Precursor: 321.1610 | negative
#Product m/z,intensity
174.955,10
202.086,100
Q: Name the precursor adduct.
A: [M-H]-
Q: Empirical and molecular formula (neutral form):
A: C20H22N2O2
Q: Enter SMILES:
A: Cc1ccc(N2CC(C(=O)NC(C)c3ccccc3)CC2=O)cc1
Q: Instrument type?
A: Orbitrap ID-X
Q: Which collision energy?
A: NCE 15%
